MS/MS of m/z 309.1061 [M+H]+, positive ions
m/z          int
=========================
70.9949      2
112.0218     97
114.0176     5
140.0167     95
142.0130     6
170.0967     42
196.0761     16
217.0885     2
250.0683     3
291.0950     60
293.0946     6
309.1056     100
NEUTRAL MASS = 308.0983
CANDIDATE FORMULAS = C14H19ClF2O3 (-0.8 ppm), C18H16N2OS (+1.6 ppm), C10H17F5N2OS (+2.1 ppm), C9H17ClN6O4 (-3.8 ppm), C10H20F3O5P (-4.0 ppm); 54 CHNOPSFCl formulas within 10 ppm
FORMULA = C18H16N2OS
FRAGMENTS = 291.0950 C18H15N2S+, 140.0167 C6H6NOS+, 112.0218 C5H6NS+
GROUPS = amide, benzene ring, thiazole
SMILES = Cc1nc(CC(=O)Nc2ccccc2-c2ccccc2)cs1
INSTRUMENT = Bruker timsTOF Pro 2
COLLISION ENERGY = 20 eV
CCS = 169.5
